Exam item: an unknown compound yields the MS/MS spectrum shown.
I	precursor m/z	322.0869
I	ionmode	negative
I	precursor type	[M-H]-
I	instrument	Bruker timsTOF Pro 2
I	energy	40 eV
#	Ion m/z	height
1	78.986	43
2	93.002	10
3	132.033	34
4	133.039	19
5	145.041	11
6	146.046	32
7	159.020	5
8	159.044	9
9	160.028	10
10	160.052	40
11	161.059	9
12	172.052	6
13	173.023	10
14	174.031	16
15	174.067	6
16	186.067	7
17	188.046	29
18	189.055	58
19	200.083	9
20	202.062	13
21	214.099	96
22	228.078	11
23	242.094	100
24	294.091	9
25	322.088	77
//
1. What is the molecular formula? C14H17N3O4S
2. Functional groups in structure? amide, pyrrolidine, furan, pyrazole
3. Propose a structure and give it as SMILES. CS(=O)(=O)CC1CCN(C(=O)c2c[nH]nc2-c2ccoc2)C1
